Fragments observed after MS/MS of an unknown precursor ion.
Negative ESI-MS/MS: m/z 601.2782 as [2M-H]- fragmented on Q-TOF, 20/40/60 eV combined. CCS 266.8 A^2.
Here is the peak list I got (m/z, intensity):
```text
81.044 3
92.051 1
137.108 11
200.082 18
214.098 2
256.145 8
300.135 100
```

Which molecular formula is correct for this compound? C16H19N3O3. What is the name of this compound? 3-[5-methyl-1-(2-methylpropyl)-1H-pyrazole-4-amido]benzoic acid. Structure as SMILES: Cc1c(C(=O)Nc2cccc(C(=O)O)c2)cnn1CC(C)C.
